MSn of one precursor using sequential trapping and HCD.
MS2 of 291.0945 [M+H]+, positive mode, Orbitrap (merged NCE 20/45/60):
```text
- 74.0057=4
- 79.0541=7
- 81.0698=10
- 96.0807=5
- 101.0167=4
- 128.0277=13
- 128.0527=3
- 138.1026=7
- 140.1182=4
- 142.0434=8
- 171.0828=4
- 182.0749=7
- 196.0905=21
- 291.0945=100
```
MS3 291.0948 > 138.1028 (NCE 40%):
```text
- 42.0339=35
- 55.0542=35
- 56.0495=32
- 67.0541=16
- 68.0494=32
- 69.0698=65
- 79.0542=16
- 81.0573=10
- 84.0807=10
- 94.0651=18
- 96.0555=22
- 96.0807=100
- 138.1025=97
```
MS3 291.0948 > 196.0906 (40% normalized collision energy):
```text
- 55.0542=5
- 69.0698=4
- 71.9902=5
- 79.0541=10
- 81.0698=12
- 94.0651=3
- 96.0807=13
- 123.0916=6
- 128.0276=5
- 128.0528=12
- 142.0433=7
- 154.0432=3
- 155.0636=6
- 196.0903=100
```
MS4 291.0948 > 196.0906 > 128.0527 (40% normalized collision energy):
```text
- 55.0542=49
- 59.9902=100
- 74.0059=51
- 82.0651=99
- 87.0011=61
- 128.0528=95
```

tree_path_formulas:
C10H19N4O2S2+ -(CH5NO2S)-> C9H14N3S+ -(C3H4N2)-> C6H10NS+
1. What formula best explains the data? C10H18N4O2S2
2. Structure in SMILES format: Cc1nsc(N2CCCCC2CNS(C)(=O)=O)n1
